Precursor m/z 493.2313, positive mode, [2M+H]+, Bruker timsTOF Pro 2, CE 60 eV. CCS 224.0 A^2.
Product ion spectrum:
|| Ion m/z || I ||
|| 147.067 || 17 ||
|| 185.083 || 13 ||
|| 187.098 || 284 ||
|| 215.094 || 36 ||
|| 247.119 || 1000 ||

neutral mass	246.1117
formula	C12H14N4O2
fragments	247.119 C12H15N4O2+, 215.094 C11H11N4O+, 187.098 C10H11N4+
smiles	COC(=O)C1CCn2c(nnc2-c2ccc[nH]2)C1
